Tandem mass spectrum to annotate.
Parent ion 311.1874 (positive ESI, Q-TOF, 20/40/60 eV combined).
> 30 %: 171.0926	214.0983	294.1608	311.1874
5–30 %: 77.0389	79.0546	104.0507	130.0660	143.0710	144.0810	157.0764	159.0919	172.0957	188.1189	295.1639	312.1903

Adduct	[M+H]+
Formula	C18H22N4O
Smiles	n1(-c2ccccc2)nccc1CCNC(=O)C1CC(N)C2CC12
Name	rac-(1R,2R,4S,5S)-4-amino-N-[2-(1-phenyl-1H-pyrazol-5-yl)ethyl]bicyclo[3.1.0]hexane-2-carboxamide
